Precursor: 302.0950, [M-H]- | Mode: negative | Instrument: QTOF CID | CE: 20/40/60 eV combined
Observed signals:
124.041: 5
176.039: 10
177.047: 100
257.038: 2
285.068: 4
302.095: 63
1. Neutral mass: 303.1019
2. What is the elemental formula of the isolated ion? C15H13FN3O3-
3. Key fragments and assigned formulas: 285.068 C15H10FN2O3-; 177.047 C9H6FN2O-; 176.039 C9H5FN2O-; 124.041 C6H6NO2-
4. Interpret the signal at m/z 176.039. C9H5FN2O-
5. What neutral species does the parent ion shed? H3N (ammonia) to 285.068
6. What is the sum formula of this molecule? C15H14FN3O3
7. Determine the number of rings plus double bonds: 10
8. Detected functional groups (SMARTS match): amide, benzene ring, aryl fluoride
9. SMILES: NC(=O)C1CCC1C(=O)Nc1cc(-c2ccc(F)cc2)on1
